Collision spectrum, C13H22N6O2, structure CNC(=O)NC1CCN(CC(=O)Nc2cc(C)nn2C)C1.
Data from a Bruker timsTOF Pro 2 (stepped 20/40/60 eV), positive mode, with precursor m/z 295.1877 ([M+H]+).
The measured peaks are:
# large
82.065	238.167	99.092	125.072	264.146	156.114
# medium
295.189	160.113
Ion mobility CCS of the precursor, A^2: 174.5
